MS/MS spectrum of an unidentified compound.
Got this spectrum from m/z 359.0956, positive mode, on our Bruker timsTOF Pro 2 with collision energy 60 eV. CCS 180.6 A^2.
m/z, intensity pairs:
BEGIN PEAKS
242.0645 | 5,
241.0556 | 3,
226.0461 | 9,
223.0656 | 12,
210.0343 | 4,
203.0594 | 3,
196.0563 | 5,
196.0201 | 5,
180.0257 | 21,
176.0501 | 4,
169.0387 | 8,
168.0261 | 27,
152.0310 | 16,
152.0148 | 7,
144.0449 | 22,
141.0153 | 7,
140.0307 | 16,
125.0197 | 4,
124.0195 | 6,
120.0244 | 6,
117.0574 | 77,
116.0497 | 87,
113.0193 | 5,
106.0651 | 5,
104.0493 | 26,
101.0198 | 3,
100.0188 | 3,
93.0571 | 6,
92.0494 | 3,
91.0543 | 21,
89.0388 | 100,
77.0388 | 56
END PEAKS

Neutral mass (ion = [M+H]+): 359.0956 - 1.0073 = 358.0883 Da.
Elemental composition C17H12F2N4O3 (+1.6 ppm, RDBE 13), picked from 127 formulas within 10 ppm.
Assigned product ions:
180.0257 C9H4F2NO+, loss of C8H9N3O2
168.0261 C8H4F2NO+, loss of C9H9N3O2
152.0310 C8H4F2N+, loss of C9H9N3O3
152.0148 C7H3FNO2+, loss of C10H10FN3O
141.0153 C7H3F2O+, loss of C10H10N4O2
140.0307 C7H4F2N+, loss of C10H9N3O3
120.0244 C7H3FN+, loss of C10H10FN3O3
113.0193 C6H3F2+, loss of C11H10N4O3
77.0388 C6H5+, loss of C11H8F2N4O3; phenyl
Observed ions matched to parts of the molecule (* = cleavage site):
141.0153 *C(=O)c1cc(*)c(F)cc1F
113.0193 *c1cc(*)c(F)cc1F
77.0388 *c1ccccc1
Formula C17H12F2N4O3 - structure COC(=O)c1cc(NC(=O)c2cn(-c3ccccc3)nn2)c(F)cc1F.
